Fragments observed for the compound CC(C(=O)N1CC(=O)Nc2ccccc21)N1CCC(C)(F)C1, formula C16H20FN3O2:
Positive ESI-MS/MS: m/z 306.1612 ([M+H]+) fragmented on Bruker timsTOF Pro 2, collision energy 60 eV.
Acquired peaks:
30-100%: m/z 130.1031 [C7H13FN+]; 110.0968 [C7H12N+]
5-30%: m/z 84.0816 [C5H10N+]; 82.0660 [C5H8N+]
0-5%: m/z 119.0737; 108.0814; 95.0733 [C6H9N+]; 94.0656 [C6H8N+]; 83.0864
